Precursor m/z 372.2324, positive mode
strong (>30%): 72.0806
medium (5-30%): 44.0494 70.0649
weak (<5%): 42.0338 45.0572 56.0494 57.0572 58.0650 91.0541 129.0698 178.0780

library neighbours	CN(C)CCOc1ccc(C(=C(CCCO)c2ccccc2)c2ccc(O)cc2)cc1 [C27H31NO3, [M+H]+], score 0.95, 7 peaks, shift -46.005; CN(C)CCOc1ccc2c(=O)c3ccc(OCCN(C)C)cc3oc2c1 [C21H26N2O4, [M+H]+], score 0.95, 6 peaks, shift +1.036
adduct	[M+H]+
neutral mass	371.2249
formula	C26H29NO
fragments	129.0698 C10H9+; 72.0806 C4H10N+; 70.0649 C4H8N+; 44.0494 C2H6N+; 42.0338 C2H4N+
rdbe	13
class	Phenylpropanoids and polyketides / Stilbenes
np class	Shikimates and Phenylpropanoids > Flavonoids
name	tamoxifen
smiles	CCC(=C(c1ccccc1)c1ccc(OCCN(C)C)cc1)c1ccccc1
instrument	Orbitrap ID-X
collision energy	NCE 60%
